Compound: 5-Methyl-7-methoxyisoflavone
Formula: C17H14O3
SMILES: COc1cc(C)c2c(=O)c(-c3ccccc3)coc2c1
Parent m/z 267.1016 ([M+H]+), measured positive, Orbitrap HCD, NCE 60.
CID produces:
m/z (Th)  int
91.054  395
103.054  191
165.055  211
179.086  196
181.065  212
196.089  290
223.076  1000
224.084  471
